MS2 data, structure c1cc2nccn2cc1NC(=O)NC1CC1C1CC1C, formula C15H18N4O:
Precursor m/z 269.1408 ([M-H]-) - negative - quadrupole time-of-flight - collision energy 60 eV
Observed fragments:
[105.0334, 61] = C7H5O-; [105.0475, 32] = C6H5N2-; [118.0416, 52]; [131.0491, 370]; [132.0559, 999] = C7H6N3-
CCS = 170.6
